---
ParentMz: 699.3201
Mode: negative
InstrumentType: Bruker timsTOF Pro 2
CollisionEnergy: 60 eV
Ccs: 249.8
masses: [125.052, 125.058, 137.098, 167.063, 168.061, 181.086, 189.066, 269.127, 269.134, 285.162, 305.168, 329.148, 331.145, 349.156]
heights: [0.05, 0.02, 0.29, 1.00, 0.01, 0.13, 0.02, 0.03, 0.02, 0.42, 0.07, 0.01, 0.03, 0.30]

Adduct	[2M-H]-
Formula	C18H23FN2O4
Groups	carboxylic acid; amide; benzene ring; aryl fluoride
Name	2-(1-{[(5-acetamido-2-fluorophenyl)carbamoyl]methyl}cyclohexyl)acetic acid
Smiles	C1CCC(CC(=O)O)(CC(=O)Nc2cc(NC(C)=O)ccc2F)CC1
